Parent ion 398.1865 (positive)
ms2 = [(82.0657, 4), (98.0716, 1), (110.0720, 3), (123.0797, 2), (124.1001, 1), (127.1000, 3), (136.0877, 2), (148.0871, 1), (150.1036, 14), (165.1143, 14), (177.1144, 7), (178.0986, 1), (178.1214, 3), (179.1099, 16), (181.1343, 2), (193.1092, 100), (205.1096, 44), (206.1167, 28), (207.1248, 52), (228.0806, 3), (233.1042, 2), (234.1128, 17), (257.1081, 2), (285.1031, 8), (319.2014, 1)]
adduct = [M+H]+
neutral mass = 397.1784
candidate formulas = C17H27N5O4S (+2.1 ppm), C11H28N9O3PS (+4.7 ppm), C13H20F5N9 (+7.7 ppm); 86 CHNOPSFCl formulas within 10 ppm
formula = C17H27N5O4S
fragments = 285.1031 C11H17N4O3S+, 207.1248 C10H15N4O+, 206.1167 C12H16NO2+, 205.1096 C10H13N4O+, 193.1092 C9H13N4O+, 177.1144 C9H13N4+, 165.1143 C8H13N4+, 150.1036 C8H12N3+
smiles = N(C(=O)CN(C1CCCN(c2ccnn2C)C1=O)S(C)(=O)=O)C1CCCC1
instrument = Bruker timsTOF Pro 2
collision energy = 40 eV
ccs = 194.9
